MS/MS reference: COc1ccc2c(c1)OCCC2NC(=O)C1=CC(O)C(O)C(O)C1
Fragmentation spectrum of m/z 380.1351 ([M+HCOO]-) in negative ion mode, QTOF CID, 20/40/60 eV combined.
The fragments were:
high [over 30%]: 111.045 [C6H7O2-]; 298.108 [C17H16NO4-]; 316.119 [C17H18NO5-]; 334.129 [C17H20NO6-]
mid [5 to 30%]: 146.025 [C8H4NO2-]; 150.056 [C8H8NO2-]; 176.071 [C10H10NO2-]; 260.093 [C14H14NO4-]; 288.125 [C16H18NO4-]
low [up to 5%]: 93.035 [C6H5O-]; 134.025 [C7H4NO2-]; 154.051 [C7H8NO3-]; 290.103 [C15H16NO5-]
CCS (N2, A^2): 190.0
